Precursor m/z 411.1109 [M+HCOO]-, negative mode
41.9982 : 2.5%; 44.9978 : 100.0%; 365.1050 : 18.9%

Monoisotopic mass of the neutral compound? 366.1135
Candidate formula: C21H19ClN2O2
Any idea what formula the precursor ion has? C22H20ClN2O4-
Which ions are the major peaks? 365.1050 C21H18ClN2O2-
Fingerprint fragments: 41.9982 = cyanate
Class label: Benzenoids > Benzene and substituted derivatives > Diphenylmethanes
Molecular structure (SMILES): COc1ccc(Cc2ccc(NC(N)=O)cc2)cc1-c1cccc(Cl)c1
Which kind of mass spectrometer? Orbitrap ID-X
CE: NCE 20
